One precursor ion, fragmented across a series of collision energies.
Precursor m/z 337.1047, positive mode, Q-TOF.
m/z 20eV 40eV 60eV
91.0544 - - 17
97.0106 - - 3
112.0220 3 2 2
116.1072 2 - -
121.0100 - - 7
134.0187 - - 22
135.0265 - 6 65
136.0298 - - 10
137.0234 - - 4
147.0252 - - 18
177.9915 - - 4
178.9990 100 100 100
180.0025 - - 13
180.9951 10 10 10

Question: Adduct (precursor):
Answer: [M+H]+
Question: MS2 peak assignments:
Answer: 178.9990 C9H7S2+
Question: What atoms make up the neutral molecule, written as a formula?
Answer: C16H20N2O2S2
Question: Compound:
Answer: 1-[bis(thiophen-2-yl)methyl]-3-[2-(oxolan-2-yl)ethyl]urea
Question: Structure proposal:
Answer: O=C(NCCC1CCCO1)NC(c1cccs1)c1cccs1
